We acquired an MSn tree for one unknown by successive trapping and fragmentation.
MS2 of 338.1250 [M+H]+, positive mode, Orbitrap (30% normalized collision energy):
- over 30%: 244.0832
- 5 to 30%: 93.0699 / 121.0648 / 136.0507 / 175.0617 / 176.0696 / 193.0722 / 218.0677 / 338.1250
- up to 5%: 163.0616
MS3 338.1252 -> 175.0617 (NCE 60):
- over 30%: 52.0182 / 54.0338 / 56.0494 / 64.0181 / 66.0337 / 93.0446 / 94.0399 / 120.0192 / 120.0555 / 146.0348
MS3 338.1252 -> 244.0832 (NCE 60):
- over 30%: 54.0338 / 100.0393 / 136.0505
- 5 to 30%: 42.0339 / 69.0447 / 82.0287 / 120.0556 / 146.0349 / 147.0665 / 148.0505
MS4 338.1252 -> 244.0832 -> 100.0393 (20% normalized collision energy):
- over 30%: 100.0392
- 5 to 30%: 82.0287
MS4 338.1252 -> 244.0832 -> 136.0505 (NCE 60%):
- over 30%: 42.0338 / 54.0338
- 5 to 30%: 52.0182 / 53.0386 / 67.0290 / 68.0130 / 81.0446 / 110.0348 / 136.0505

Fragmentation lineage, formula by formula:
C17H16N5O3+ -(C9H9NO2)-> C8H7N4O+
C17H16N5O3+ -(C6H6O)-> C11H10N5O2+
FORMULA: C17H15N5O3
SMILES: O=c1c2cnn(CCOc3ccccc3)c2ncn1Cc1ccon1
